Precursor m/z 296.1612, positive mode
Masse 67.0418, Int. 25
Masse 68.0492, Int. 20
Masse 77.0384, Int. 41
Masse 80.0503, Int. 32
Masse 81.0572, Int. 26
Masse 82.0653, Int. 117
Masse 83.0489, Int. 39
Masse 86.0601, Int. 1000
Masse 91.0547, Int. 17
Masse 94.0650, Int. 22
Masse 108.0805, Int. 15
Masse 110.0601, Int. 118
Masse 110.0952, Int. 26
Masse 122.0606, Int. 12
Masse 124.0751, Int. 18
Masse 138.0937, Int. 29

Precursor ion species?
[M+H]+
Which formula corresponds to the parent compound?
C14H21N3O4
Groups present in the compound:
amide, morpholine
Structure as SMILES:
CCc1noc(CC)c1CC(=O)N1CCOCC1C(N)=O
Instrument:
Bruker timsTOF Pro 2
Collision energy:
60 eV
Collision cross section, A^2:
167.7
